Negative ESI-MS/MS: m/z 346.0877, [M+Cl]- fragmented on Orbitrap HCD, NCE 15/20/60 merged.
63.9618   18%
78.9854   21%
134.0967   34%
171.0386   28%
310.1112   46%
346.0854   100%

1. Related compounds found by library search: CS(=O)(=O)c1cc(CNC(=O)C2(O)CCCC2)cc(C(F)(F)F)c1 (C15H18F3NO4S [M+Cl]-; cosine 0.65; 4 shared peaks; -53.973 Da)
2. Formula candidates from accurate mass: C16H14FN5O (+0.2 ppm), C12H19F2NO6 (+0.8 ppm), C13H23F2NOS2 (-2.0 ppm), C8H18FN7O3S (+2.3 ppm), C15H21NO4S (-2.7 ppm); 16 CHNOPSFCl formulas within 5 ppm
3. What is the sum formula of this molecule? C15H21NO4S
4. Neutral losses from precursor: ClH (hydrogen chloride) to 310.1112
5. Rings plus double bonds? 6
6. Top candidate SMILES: CC(C)c1ccc(OCC(=O)NC2CCS(=O)(=O)C2)cc1
